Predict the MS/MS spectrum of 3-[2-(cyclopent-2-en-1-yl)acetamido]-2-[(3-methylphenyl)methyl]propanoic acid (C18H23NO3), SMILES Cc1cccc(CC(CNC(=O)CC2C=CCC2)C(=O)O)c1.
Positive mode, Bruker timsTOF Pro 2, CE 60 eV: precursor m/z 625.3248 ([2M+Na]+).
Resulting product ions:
Dominant [>30%]: 324.157. Intermediate [5-30%]: 216.100 136.075. Minor [<5%]: 91.056.
Ion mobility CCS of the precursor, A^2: 252.7
